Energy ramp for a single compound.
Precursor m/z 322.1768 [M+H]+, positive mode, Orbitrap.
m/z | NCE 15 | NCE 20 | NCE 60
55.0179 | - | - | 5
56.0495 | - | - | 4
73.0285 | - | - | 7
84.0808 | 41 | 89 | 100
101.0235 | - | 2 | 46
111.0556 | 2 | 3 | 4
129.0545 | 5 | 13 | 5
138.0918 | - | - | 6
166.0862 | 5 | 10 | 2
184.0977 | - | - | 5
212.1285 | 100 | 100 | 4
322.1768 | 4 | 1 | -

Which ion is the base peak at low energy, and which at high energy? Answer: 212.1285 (C11H18NO3+) and 84.0808 (C5H10N+), respectively.
Fragments: 212.1285 C11H18NO3+, 166.0862 C9H12NO2+, 129.0545 C6H9O3+, 101.0235 C4H5O3+, 84.0808 C5H10N+
Formula: C16H23N3O4
Smiles: CCOC(=O)CCC(=O)N1CCCC(Oc2ccnc(C)n2)C1
